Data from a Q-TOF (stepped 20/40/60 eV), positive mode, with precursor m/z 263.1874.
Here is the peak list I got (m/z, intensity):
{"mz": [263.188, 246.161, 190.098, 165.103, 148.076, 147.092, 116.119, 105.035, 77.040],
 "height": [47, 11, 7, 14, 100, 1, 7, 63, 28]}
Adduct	[M+H]+
Neutral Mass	262.1794
Formula	C14H22N4O
Precursor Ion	C14H23N4O+
Smiles	c1cccc(C(=O)NCCN=C(N)NC(C)CC)c1
